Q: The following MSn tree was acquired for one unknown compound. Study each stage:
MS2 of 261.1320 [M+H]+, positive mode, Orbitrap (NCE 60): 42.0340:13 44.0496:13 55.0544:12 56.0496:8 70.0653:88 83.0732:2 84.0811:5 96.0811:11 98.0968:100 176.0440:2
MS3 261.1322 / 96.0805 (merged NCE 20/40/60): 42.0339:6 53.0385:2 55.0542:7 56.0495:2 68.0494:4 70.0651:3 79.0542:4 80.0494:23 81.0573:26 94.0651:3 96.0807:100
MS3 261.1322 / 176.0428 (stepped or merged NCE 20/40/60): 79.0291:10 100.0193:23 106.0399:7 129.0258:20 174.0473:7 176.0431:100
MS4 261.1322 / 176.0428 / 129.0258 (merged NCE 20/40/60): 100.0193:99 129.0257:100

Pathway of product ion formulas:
C11H16F3N4+, minus C5H6F3N3 gives C6H10N+
C11H16F3N4+, minus C5H11N gives C6H5F3N3+, minus CH2FN gives C5H3F2N2+
{"formula": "C11H15F3N4", "smiles": "CN1CCCC1CNc1nccc(C(F)(F)F)n1"}
